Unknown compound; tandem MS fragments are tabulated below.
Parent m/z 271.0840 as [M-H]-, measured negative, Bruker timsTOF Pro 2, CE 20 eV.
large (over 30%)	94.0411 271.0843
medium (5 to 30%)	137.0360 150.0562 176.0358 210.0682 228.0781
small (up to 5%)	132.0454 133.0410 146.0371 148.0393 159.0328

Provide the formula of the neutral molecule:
C13H12N4O3
SMILES:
O=C(CCc1cccc([N+](=O)[O-])c1)Nc1cnccn1
